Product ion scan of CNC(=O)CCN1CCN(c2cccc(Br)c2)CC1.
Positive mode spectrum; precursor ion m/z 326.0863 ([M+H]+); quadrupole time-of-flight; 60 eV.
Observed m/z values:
m/z 70.065 (I 15) C4H8N+
m/z 116.061 (I 2) C9H8+
m/z 118.066 (I 5) C8H8N+
m/z 130.065 (I 23) C9H8N+
m/z 154.949 (I 71) C6H4Br+
m/z 168.965 (I 4) C7H6Br+
m/z 181.960 (I 100) C7H5BrN+
m/z 182.956 (I 13)
m/z 183.977 (I 6) C7H7BrN+
m/z 208.973 (I 3) C8H6BrN2+
m/z 209.992 (I 28) C9H9BrN+
m/z 222.989 (I 8) C9H8BrN2+
m/z 238.010 (I 16) C10H11BrN2+
